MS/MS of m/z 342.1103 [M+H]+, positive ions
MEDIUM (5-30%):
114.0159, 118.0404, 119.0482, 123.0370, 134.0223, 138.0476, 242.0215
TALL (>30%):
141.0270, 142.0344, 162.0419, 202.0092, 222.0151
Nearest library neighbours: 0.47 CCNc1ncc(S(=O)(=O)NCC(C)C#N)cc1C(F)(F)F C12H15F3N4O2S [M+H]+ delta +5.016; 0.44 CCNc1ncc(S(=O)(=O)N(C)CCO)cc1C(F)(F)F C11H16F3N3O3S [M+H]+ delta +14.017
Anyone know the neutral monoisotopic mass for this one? 341.1021
Formula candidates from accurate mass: C16H20ClNO5 (+0.1 ppm), C17H24ClNS2 (-2.5 ppm), C12H18F3N3O3S (+2.7 ppm), C13H25FNO2PS2 (-5.3 ppm), C13H17FN5O3P (-6.7 ppm); 80 CHNOPSFCl formulas within 10 ppm
Formula: C12H18F3N3O3S
Interpreted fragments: 242.0215 C6H7F3N3O2S+
Proposed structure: CCNc1ncc(S(=O)(=O)NC(CC)CO)cc1C(F)(F)F
Instrument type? Bruker timsTOF Pro 2
Which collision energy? 60 eV
CCS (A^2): 174.8
